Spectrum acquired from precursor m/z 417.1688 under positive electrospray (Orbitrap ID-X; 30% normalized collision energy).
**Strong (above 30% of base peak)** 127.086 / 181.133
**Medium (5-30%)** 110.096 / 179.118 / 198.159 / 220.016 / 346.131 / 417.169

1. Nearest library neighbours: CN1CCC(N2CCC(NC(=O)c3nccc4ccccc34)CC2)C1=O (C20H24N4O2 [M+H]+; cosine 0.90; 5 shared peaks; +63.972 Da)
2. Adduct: [M+H]+
3. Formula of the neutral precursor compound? C21H25ClN4O3
4. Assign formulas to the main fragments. 346.131 C18H21ClN3O2+, 181.133 C10H17N2O+, 127.086 C6H11N2O+
5. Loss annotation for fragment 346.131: C3H5NO
6. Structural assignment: o1cc(CC(=O)NC2CCN(C3CCN(C)C3=O)CC2)nc1-c1ccc(Cl)cc1
7. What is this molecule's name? 2-[2-(4-chlorophenyl)-1,3-oxazol-4-yl]-N-[1-(1-methyl-2-oxopyrrolidin-3-yl)piperidin-4-yl]acetamide
